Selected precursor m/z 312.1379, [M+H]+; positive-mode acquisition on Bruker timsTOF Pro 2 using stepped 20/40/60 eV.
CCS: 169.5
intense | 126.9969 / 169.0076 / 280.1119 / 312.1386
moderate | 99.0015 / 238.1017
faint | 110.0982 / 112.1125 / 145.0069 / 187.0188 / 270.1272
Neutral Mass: 311.1304
Precursor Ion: C14H22N3O3S+
Fragments: 280.1119 C13H18N3O2S+, 169.0076 C6H5N2O2S+, 126.9969 C4H3N2OS+
Neutral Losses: CH4O (methanol) to 280.1119
Formula: C14H21N3O3S
Rdbe: 6
Groups: amide; methoxy; thiazole
Smiles: COCC1CCCCN(C(=O)c2csc(NC(C)=O)n2)C1
